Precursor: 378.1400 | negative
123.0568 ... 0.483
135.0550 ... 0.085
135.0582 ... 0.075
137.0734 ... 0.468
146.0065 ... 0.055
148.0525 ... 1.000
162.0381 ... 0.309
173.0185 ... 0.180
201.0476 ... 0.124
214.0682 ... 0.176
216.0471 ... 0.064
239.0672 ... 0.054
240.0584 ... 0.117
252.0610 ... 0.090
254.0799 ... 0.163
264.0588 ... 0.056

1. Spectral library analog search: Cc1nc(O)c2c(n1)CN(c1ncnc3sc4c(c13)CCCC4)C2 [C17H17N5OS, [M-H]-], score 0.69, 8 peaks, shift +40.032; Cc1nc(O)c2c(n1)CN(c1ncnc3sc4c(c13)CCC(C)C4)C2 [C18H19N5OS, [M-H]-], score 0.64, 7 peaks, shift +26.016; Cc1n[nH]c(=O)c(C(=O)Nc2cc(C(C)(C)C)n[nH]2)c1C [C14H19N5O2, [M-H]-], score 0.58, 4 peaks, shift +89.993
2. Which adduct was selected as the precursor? [M-H]-
3. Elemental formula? C20H21N5OS
4. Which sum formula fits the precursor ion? C20H20N5OS-
5. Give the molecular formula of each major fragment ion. 240.0584 C13H10N3S-, 239.0672 C14H11N2S-, 214.0682 C13H12NS-, 173.0185 C9H5N2S-, 148.0525 C7H6N3O-, 137.0734 C7H9N2O-, 135.0550 C7H7N2O-, 123.0568 C6H7N2O-
6. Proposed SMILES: Cc1nc(O)c2c(n1)CN(c1nc(C3CC3)nc3sc4c(c13)CCCC4)C2
7. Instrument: Bruker timsTOF Pro 2
8. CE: 60 eV
9. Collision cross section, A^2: 202.5
